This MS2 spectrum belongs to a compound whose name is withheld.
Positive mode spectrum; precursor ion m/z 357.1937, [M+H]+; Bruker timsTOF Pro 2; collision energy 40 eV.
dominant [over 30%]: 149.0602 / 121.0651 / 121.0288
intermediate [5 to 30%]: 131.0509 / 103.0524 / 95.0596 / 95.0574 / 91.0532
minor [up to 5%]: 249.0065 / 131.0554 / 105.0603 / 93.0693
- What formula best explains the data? C19H24N4O3
- List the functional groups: amide, benzene ring, pyrrolidine, pyrazole
- What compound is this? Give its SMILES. CCOc1ccccc1C(=O)N1CCCC1C(=O)NC(C)c1cn[nH]c1
